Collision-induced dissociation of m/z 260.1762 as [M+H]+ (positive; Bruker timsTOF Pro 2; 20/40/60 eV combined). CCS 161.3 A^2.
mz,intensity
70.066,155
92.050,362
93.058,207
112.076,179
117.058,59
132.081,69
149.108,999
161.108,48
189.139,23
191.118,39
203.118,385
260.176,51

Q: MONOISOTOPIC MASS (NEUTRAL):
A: 259.1685
Q: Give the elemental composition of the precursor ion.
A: C15H22N3O+
Q: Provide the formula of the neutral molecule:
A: C15H21N3O
Q: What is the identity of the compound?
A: N-cyclopropyl-3-(cyclopropylamino)-N-[(pyridin-2-yl)methyl]propanamide
Q: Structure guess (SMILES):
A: O=C(CCNC1CC1)N(Cc1ccccn1)C1CC1
